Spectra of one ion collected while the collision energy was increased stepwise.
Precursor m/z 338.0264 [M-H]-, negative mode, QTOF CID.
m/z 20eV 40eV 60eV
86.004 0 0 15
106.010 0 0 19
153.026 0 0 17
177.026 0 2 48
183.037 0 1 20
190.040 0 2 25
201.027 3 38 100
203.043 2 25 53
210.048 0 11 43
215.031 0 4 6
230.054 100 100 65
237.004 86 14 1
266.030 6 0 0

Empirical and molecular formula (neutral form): C13H8ClF2N5O2. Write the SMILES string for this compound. O=C(O)Cn1cc(C=C(Cl)c2nc3cc(F)c(F)cc3[nH]2)nn1.
